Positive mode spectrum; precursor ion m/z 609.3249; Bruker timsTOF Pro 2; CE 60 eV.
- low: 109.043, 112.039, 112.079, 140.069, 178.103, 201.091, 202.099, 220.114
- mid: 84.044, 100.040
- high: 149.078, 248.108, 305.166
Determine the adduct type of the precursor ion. [2M+H]+
Top-ranked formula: C17H21FN2O2
Structure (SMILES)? CCN1CC(C(=O)N2CCCC2c2cccc(F)c2)CC1=O
